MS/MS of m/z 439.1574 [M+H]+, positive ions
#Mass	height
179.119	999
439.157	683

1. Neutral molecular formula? C20H27ClN4O3S
2. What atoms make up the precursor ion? C20H28ClN4O3S+
3. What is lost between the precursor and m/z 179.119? C10H13ClN2O2S
4. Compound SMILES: Cc1nn(CC(C)C(=O)N2CCN(S(=O)(=O)c3ccc(Cl)cc3)CC2)c(C)c1C
5. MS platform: Bruker timsTOF Pro 2
6. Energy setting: 20 eV
7. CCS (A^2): 196.9
